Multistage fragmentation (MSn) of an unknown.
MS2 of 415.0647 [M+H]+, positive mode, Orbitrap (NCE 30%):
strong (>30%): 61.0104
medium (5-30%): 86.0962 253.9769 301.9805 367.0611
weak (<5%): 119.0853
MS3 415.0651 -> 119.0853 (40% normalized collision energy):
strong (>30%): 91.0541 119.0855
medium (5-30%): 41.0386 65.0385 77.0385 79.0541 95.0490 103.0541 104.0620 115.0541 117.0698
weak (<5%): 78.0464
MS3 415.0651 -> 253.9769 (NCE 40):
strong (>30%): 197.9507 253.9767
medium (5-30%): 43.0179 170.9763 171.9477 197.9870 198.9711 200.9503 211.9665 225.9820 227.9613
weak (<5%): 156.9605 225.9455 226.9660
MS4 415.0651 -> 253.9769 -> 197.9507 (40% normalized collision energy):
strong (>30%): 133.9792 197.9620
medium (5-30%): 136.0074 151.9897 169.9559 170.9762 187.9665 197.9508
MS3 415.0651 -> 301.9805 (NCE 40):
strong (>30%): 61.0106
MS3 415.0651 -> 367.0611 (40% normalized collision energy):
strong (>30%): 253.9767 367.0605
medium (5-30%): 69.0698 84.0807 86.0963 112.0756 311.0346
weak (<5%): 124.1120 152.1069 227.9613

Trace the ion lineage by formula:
C18H21Cl2N2O3S+ -(C7H15NOS)-> C11H6Cl2NO2+ -(C3H4O)-> C8H2Cl2NO+
C18H21Cl2N2O3S+ -(C6H11NO)-> C12H10Cl2NO2S+
C18H21Cl2N2O3S+ -(CH4S)-> C17H17Cl2N2O3+
1. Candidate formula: C18H20Cl2N2O3S
2. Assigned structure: CSCCC(C(=O)N1CCCCC1)N1C(=O)c2cc(Cl)c(Cl)cc2C1=O
3. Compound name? 5,6-dichloro-2-[3-(methylsulfanyl)-1-(1-piperidinylcarbonyl)propyl]-1H-isoindole-1,3(2H)-dione
